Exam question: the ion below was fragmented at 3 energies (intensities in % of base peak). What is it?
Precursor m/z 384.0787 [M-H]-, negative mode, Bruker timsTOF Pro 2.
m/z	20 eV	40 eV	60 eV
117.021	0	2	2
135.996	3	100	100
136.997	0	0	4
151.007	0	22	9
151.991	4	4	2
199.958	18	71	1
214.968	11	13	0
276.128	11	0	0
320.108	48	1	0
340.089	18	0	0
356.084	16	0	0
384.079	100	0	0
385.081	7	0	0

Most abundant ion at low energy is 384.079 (C16H19ClN3O4S-); at high energy it is 135.996 (C7H3ClN-).
{"fragments": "356.084 C15H19ClN3O3S-; 340.089 C15H19ClN3O2S-; 320.108 C15H18N3O3S-; 214.968 C7H4ClN2O2S-; 199.958 C7H3ClNO2S-; 135.996 C7H3ClN-", "formula": "C16H20ClN3O4S", "smiles": "CCN(CC(=O)O)C1CCN(S(=O)(=O)c2cc(Cl)ccc2C#N)CC1", "name": "2-{[1-(5-chloro-2-cyanobenzenesulfonyl)piperidin-4-yl](ethyl)amino}acetic acid"}
